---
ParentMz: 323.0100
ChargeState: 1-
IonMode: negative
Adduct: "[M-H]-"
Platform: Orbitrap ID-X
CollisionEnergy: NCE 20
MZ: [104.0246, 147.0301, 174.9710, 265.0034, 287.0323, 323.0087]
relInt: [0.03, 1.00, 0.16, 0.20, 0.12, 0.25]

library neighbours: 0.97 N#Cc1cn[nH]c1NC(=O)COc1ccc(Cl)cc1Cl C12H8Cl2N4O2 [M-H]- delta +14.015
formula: C13H10Cl2N4O2
precursor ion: C13H9Cl2N4O2-
smiles: Cc1cc(Cl)cc(Cl)c1OCC(=O)Nc1[nH]ncc1C#N
